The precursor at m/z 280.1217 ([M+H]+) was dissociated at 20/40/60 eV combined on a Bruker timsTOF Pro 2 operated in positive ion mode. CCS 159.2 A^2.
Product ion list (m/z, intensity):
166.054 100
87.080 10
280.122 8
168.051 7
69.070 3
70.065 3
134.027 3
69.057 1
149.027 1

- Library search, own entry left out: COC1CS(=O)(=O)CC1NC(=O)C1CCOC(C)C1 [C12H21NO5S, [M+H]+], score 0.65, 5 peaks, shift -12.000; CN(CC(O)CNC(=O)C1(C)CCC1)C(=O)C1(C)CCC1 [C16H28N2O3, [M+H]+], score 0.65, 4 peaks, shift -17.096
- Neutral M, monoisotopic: 279.1140
- What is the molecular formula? C11H21NO5S
- Peak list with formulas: 166.054 C5H12NO3S+; 87.080 C5H11O+; 69.070 C5H9+
- Compound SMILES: CCC(C)(CO)C(=O)NC1CS(=O)(=O)CC1OC
